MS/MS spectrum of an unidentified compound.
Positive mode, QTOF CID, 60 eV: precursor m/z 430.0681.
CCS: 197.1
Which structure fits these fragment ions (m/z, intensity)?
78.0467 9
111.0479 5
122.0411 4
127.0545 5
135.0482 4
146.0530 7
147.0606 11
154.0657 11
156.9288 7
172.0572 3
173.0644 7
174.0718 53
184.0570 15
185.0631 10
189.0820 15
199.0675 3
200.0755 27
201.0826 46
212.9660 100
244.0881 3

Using [M+H]+, the arithmetic 430.0681 - 1.0073 gives 429.0608 Da for M.
Allowing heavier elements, C19H17BrFN5O fits at +1.8 ppm (RDBE 13).
Product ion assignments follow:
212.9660 C7H6BrN2O+, loss of C12H12FN3
201.0826 C12H10FN2+, loss of C7H8BrN3O
200.0755 C12H9FN2+, loss of C7H9BrN3O
189.0820 C11H10FN2+, loss of C8H8BrN3O
184.0570 C12H7FN+, loss of C7H11BrN4O
174.0718 C11H9FN+, loss of C8H9BrN4O
154.0657 C11H8N+, loss of C8H10BrFN4O
Each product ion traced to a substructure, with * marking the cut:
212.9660 *C(=O)c1nn2c(c1Br)CCC2
201.0826 *CCc1c(C*)ncn1-c1ccc(F)cc1
200.0755 *CCc1c(C*)ncn1-c1ccc(F)cc1
Verdict: O=C(c1nn2c(c1Br)CCC2)N1CCc2c(ncn2-c2ccc(F)cc2)C1 (formula C19H17BrFN5O).
